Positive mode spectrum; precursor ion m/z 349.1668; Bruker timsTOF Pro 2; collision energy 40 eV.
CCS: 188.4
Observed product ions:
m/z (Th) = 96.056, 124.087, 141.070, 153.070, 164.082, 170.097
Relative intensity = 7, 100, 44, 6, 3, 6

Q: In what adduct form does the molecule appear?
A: [M+H]+
Q: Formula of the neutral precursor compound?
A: C20H20N4O2
Q: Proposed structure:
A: O=C(Cc1cccc2ccccc12)NCC(=O)Nc1cc(C2CC2)n[nH]1
